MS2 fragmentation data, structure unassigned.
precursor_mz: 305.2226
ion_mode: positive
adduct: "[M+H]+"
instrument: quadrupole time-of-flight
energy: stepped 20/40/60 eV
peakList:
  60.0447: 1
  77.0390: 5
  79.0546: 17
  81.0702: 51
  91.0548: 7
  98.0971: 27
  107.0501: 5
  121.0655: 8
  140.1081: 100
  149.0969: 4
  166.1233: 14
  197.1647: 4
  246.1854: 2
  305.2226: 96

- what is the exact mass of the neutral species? 304.2151
- Assign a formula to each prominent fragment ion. 140.1081 C8H14NO+, 98.0971 C6H12N+, 81.0702 C6H9+
- Assign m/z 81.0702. C6H9+
- Which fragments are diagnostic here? 77.0390 = phenyl
- Based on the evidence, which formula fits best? C18H28N2O2
- DBE: 6
- What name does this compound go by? N-(4-{[1-(2-methylphenoxy)propan-2-yl]amino}cyclohexyl)acetamide
- SMILES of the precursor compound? c1ccc(OCC(C)NC2CCC(NC(C)=O)CC2)c(C)c1
